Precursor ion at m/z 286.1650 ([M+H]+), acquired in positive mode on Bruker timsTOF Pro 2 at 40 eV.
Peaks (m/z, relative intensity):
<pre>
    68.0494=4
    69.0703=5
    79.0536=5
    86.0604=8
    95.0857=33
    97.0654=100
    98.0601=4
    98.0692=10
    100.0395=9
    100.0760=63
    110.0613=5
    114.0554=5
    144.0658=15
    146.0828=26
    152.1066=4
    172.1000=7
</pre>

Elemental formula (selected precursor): C14H24NO5+. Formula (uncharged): C14H23NO5. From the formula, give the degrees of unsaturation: 4. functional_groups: carboxylic acid, amide, methoxy, pyrrolidine. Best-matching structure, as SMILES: COC1(C(=O)O)CCN(C(=O)C2C(C)OC(C)C2C)C1.
